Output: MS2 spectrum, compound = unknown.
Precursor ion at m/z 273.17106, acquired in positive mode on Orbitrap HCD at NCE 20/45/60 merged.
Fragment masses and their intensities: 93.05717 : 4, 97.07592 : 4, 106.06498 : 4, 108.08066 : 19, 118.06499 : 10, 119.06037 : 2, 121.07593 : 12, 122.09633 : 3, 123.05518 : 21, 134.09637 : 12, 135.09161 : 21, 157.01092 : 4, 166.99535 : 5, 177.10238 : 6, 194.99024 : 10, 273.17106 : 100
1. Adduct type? [M+H]+
2. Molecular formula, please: C15H20N4O
3. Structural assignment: CCc1cnccc1C(C)NC(=O)c1cc(C)nn1C
4. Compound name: N-[1-(3-ethylpyridin-4-yl)ethyl]-1,3-dimethyl-1H-pyrazole-5-carboxamide
